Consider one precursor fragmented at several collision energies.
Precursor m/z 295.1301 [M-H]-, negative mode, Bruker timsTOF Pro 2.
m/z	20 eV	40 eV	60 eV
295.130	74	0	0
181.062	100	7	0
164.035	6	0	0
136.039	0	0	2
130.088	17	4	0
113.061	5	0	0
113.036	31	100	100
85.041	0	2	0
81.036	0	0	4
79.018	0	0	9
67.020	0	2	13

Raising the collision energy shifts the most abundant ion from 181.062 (C8H9N2O3-) to 113.036 (C4H5N2O2-).
1. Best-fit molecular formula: C14H20N2O5
2. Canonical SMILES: CCCC(CNC(=O)C(C)NC(=O)c1ccco1)C(=O)O
